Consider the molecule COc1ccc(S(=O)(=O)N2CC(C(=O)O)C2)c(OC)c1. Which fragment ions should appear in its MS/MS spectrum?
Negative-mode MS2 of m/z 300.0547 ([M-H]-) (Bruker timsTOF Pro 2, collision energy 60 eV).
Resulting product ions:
large	63.964 [O2S-] 64.971 [HO2S-] 92.028 [C6H4O-] 108.021 121.030 [C7H5O2-]
medium	77.967 [NO2S-] 108.025 123.008
small	105.033 [C7H5O-] 107.041 118.030 120.011 [C3H6NO2S-] 141.002 [C6H5O2S-] 145.049
